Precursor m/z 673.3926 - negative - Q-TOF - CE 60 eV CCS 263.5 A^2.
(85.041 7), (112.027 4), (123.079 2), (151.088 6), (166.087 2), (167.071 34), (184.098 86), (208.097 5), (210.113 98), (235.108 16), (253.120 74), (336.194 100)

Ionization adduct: [2M-H]-. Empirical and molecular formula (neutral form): C17H27N3O4. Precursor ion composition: C34H53N6O8-. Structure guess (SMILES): CC(NC(=O)CC1CCC(C(=O)O)CC1)c1nc(C(C)(C)C)no1.
